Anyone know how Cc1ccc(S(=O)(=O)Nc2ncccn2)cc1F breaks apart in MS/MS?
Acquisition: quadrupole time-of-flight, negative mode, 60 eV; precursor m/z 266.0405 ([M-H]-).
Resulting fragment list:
dominant	92.0248,94.0400
intermediate	124.0563,149.0518
minor	104.0493,109.0460,125.0411,129.0473
CCS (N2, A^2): 165.3
